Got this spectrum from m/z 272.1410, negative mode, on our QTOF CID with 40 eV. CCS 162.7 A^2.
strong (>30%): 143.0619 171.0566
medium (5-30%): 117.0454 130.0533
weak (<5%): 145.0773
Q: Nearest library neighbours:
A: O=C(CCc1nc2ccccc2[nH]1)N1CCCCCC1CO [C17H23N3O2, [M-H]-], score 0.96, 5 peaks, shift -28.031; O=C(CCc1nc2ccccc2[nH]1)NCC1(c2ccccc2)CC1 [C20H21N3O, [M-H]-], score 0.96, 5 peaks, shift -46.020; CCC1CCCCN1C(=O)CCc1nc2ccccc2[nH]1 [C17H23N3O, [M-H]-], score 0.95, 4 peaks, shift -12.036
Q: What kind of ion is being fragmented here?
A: [M-H]-
Q: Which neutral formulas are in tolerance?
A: C15H19N3O2 (+2.0 ppm), C12H20FN3O3 (-2.2 ppm), C14H24ClNO2 (-4.7 ppm), C8H16FN9O (+7.7 ppm); 12 CHNOPSFCl formulas within 10 ppm
Q: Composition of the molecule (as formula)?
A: C15H19N3O2
Q: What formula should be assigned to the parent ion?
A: C15H18N3O2-
Q: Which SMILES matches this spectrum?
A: O=C(CCc1nc2ccccc2[nH]1)N1CCCC(O)C1
